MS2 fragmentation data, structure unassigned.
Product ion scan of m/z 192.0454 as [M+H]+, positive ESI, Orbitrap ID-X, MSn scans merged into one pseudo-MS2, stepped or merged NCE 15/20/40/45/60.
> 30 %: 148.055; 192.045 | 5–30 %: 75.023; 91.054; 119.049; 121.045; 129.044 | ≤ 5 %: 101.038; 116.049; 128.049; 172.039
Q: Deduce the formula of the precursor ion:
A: C10H7FNO2+
Q: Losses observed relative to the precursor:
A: CO2 (carbon dioxide) to 148.055
Q: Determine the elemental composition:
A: C10H6FNO2
Q: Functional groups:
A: carboxylic acid; benzene ring; pyridine; aryl fluoride
Q: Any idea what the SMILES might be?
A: O=C(O)c1c(F)ccc2ccncc12
